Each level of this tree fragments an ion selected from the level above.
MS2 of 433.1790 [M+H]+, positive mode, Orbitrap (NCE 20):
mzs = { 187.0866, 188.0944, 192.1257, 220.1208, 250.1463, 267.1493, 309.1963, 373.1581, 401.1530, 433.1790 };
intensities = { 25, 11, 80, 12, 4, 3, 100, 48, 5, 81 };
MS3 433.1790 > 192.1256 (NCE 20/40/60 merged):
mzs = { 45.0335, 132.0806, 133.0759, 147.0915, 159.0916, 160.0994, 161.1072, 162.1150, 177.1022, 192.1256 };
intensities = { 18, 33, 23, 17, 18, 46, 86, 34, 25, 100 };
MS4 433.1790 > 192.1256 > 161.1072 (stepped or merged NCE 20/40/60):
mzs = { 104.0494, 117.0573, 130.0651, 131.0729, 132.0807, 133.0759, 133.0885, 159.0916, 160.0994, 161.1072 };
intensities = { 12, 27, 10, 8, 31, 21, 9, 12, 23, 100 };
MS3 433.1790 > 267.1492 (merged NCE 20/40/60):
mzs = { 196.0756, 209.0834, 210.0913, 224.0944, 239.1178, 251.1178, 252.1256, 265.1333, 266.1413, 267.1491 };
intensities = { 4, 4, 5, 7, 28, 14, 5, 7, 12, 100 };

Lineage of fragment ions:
C22H29N2O5S+ -(C11H13O4S)-> C11H16N2O+ -(CH3O)-> C10H13N2+
Assigned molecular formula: C22H28N2O5S
Suggested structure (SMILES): CCCOc1ccc(S(=O)(=O)Nc2ccc3c(c2)N(C(=O)COC)CCC3)cc1C
